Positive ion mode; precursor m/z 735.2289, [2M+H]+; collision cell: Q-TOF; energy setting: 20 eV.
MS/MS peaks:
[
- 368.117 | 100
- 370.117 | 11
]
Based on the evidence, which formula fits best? C18H17N5O2S.
